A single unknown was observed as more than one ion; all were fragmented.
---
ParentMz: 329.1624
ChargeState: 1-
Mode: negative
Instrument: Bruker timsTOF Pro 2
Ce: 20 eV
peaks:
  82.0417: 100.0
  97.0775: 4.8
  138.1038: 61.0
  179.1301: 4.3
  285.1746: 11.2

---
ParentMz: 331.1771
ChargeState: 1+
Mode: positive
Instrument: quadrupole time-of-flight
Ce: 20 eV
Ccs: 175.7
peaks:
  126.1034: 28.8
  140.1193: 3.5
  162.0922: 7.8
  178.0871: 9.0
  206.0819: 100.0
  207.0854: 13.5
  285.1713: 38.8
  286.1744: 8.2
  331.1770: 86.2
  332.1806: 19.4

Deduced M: 330.1697 from 329.1624 as [M-H]-, 330.1698 from 331.1771 as [M+H]+.
1. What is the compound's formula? C17H22N4O3
2. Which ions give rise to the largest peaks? from the [M+H]+ precursor, 285.1713 C16H21N4O+; 206.0819 C11H12NO3+; 178.0871 C10H12NO2+; 162.0922 C10H12NO+; 126.1034 C6H12N3+
3. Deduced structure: CC(C)Cn1ncnc1CN1CCOc2ccccc2C1C(=O)O
